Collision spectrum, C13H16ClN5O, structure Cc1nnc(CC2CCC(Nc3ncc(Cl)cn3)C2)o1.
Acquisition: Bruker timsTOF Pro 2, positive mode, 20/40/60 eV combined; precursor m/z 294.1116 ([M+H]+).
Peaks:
**s 30-100%** 294.112 [C13H17ClN5O+], 165.103 [C9H13N2O+], 130.018 [C4H5ClN3+]
**m 5-30%** 252.102 [C11H15ClN5+], 238.075, 99.056 [C4H7N2O+]
**w 0-5%** 276.102 [C13H15ClN5+], 103.006
Ion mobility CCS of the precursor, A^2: 163.5
